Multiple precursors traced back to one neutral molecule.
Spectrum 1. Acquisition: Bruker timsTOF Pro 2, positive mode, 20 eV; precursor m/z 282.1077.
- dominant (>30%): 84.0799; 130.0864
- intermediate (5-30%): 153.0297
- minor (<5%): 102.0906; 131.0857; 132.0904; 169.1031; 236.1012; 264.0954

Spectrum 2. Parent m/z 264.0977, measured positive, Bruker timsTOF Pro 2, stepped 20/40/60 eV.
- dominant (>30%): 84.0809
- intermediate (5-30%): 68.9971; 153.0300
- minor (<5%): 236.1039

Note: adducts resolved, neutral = 281.1004 from 282.1077 as [M+H]+; 281.1010 from 264.0977 as [M+H-H2O]+.
Elemental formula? C12H15N3O5
Which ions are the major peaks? from the [M+H]+ precursor, 264.0954 C12H14N3O4+; 236.1012 C11H14N3O3+; 153.0297 C6H5N2O3+; 130.0864 C6H12NO2+; 84.0799 C5H10N+
Resolved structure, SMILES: CC(C(=O)O)N(C(=O)c1c[nH]c(=O)n(C)c1=O)C1CC1
